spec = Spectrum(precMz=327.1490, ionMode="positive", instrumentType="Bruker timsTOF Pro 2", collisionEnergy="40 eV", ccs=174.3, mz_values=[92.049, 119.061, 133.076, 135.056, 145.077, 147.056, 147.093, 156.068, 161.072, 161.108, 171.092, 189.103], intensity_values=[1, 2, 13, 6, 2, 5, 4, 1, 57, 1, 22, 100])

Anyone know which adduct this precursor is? [M+H]+
Best-fit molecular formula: C14H22N4O3S
What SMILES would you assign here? CC(CNC(=O)c1cccnc1N1CCCCC1)S(N)(=O)=O
